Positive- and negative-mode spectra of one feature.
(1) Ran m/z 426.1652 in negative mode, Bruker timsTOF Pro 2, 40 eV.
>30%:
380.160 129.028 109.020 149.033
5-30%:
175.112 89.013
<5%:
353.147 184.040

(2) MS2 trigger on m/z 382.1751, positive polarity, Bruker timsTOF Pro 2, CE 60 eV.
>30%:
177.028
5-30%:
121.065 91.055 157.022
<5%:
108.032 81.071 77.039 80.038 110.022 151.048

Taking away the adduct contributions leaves 381.1670 from 426.1652 as [M+HCOO]-, 381.1678 from 382.1751 as [M+H]+.
Formula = C19H22F3N3O2
Fragments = from the [M+H]+ precursor, 177.028 C6H4F3N2O+, 121.065 C8H9O+, 108.032 C5H4N2O+, 91.055 C7H7+
Smiles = COc1cccc(C2(CNC(=O)c3cnn(CC(F)(F)F)c3)CCCC2)c1
